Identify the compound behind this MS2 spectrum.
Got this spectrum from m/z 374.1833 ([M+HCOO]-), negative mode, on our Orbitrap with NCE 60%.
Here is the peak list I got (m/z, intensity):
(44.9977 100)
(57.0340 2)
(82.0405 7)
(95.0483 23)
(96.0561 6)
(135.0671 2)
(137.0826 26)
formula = C17H23N5O2
groups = alcohol; urea; benzene ring
smiles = Cc1nc2n(n1)CCN(C(=O)NCc1ccc(C(C)(C)O)cc1)C2
